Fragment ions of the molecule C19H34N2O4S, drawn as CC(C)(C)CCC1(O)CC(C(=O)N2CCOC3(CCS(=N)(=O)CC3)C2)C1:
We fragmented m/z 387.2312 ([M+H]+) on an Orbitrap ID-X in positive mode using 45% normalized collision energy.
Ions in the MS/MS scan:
188.074 11 C8H14NO2S+
165.127 100 C11H17O+
140.107 10 C8H14NO+
127.075 8 C7H11O2+
126.091 7 C7H12NO+
112.075 7 C6H10NO+
109.065 19 C7H9O+
107.085 7 C8H11+
95.085 17 C7H11+
95.049 18 C6H7O+
85.028 8 C4H5O2+
81.070 31 C6H9+
79.054 6 C6H7+
71.085 7 C5H11+
67.054 7 C5H7+
57.070 34 C4H9+
